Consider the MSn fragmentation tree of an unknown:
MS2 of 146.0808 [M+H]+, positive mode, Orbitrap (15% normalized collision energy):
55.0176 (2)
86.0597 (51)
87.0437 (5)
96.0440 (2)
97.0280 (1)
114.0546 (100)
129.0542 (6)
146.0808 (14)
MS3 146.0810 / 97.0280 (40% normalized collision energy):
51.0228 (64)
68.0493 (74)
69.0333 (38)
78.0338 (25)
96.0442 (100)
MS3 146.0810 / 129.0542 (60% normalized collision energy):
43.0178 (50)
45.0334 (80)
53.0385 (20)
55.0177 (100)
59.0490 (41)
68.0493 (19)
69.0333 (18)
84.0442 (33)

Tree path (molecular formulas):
C6H12NO3+, minus CH7NO gives C5H5O2+
C6H12NO3+, minus H3N gives C6H9O3+
Q: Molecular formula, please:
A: C6H11NO3
Q: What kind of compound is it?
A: Organic acids and derivatives > Carboxylic acids and derivatives > Amino acids, peptides, and analogues
Q: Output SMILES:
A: COC(=O)CCC(=O)CN
Q: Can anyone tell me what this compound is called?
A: Methyl aminolevulinate
